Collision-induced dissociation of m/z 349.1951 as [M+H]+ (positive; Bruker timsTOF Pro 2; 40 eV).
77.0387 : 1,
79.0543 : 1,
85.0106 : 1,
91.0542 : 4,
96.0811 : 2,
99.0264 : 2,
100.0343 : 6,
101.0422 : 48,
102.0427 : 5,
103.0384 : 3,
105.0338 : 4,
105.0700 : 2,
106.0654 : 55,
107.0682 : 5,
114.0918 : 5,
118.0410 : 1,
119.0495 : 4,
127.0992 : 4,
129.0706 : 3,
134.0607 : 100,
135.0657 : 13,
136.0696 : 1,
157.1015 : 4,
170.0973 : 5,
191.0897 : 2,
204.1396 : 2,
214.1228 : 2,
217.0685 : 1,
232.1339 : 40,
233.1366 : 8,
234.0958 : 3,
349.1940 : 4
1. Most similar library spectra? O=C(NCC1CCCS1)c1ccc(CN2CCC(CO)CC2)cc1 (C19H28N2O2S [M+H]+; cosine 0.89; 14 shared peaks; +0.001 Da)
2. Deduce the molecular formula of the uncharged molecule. C19H28N2O2S
3. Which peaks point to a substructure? 105.0338 = benzoyl; 91.0542 = benzyl/tropylium
4. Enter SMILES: O=C(NC1CCCSC1)c1ccc(CN2CCC(CO)CC2)cc1
